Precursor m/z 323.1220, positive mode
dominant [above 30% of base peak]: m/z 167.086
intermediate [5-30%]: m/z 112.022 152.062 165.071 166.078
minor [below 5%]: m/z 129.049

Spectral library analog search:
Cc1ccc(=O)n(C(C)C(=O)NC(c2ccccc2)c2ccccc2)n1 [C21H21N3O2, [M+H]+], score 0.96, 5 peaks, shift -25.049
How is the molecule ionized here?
[M+H]+
Neutral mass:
322.1140
What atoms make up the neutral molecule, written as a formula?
C19H18N2OS
How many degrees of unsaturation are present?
12
Structural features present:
amide, benzene ring, thiazole
Proposed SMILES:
Cc1csc(CNC(=O)C(c2ccccc2)c2ccccc2)n1
Instrument:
Bruker timsTOF Pro 2
Which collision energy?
40 eV
CCS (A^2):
178.2
